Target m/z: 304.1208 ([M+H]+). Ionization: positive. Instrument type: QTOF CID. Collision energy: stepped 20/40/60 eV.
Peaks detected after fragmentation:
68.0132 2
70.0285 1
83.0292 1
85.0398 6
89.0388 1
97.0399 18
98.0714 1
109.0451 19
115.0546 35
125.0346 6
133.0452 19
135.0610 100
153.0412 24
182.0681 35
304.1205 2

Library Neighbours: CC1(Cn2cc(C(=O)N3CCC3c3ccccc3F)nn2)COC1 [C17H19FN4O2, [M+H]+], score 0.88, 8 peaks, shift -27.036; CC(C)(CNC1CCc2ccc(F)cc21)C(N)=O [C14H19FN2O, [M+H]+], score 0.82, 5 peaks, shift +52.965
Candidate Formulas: C11H23F2NO2S2 (-1.0 ppm), C14H14FN5O2 (+1.2 ppm), C10H20ClF2N3O3 (-8.6 ppm); 36 CHNOPSFCl formulas within 10 ppm
Formula: C14H14FN5O2
Rdbe: 10
Smiles: c1ccc(C2CCN2C(=O)c2cn(CC(N)=O)nn2)c(F)c1
